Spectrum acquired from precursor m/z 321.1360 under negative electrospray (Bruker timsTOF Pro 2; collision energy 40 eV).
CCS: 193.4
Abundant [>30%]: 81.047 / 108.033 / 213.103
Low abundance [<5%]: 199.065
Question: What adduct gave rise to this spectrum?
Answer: [M-H]-
Question: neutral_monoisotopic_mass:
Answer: 322.1430
Question: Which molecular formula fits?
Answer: C18H18N4O2
Question: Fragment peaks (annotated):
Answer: 213.103 C13H13N2O-; 108.033 C5H4N2O-; 81.047 C4H5N2-
Question: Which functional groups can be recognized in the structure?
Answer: amide, benzene ring, pyridine, pyrazole
Question: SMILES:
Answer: Cc1ccc(Oc2ccc(NC(=O)c3cn[nH]c3C)cn2)cc1C
